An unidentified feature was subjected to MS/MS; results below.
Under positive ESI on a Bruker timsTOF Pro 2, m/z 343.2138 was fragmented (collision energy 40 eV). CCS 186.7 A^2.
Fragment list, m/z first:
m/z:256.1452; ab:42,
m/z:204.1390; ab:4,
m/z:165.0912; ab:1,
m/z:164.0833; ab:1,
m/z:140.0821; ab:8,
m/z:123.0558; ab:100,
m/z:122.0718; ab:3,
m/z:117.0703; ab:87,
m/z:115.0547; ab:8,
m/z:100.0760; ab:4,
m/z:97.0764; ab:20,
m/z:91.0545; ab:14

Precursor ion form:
[M+H]+
Q: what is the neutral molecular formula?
C19H26N4O2
Identify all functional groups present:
amide, tertiary amine, benzene ring, morpholine, pyrazole
Structure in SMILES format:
Cc1cc(C(=O)NC(Cc2ccccc2)CN2CCOCC2)n(C)n1
Give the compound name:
1,3-dimethyl-N-[1-(morpholin-4-yl)-3-phenylpropan-2-yl]-1H-pyrazole-5-carboxamide
